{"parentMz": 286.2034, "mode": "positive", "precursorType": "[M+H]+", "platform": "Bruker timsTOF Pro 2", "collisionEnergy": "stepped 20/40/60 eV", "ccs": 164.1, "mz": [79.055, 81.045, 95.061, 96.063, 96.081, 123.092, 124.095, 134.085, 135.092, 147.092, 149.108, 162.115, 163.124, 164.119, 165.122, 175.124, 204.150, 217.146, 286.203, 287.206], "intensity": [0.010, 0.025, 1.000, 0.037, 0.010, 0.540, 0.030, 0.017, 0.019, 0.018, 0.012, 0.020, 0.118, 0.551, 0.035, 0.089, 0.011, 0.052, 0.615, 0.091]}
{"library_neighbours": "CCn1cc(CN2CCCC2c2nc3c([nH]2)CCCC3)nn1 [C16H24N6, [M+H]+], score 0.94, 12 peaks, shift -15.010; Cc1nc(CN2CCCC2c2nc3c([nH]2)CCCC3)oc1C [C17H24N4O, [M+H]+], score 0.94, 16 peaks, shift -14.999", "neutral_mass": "285.1953", "candidate_formulas": "C16H23N5 (+2.7 ppm), C10H25F2N5O2 (-5.3 ppm), C13H27N5S (-9.1 ppm); 6 CHNOPSFCl formulas within 10 ppm", "formula": "C16H23N5", "fragments": "164.119 C9H14N3+; 123.092 C7H11N2+; 95.061 C5H7N2+", "groups": "tertiary amine, pyrrolidine, imidazole, pyrazole", "smiles": "c1(C2CCCN2Cc2ccnn2C)nc2c([nH]1)CCCC2"}
